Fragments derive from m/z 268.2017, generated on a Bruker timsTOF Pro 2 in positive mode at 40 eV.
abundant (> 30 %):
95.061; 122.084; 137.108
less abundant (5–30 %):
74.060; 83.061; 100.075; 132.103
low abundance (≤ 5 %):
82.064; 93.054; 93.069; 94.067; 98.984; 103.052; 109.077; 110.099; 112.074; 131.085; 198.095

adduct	[M+H]+
formula	C14H25N3O2
smiles	COCC1CN(Cc2c[nH]nc2C(C)(C)C)CCO1
name	4-[(3-tert-butyl-1H-pyrazol-4-yl)methyl]-2-(methoxymethyl)morpholine
